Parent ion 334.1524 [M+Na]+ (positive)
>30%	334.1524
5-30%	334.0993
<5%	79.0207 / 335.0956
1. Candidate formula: C18H21N3O2
2. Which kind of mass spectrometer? Orbitrap ID-X
3. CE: NCE 20%
